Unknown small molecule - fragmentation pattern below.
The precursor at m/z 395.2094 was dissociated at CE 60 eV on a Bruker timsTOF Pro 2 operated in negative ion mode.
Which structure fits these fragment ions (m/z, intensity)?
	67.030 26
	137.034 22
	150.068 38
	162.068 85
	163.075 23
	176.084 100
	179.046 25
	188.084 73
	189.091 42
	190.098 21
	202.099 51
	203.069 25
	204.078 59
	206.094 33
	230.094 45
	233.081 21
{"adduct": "[M-H]-", "formula": "C22H28N4O3", "smiles": "Cc1nc(N2CCOCC2)[nH]c(=O)c1CCC(=O)N1Cc2ccccc2CC1C"}
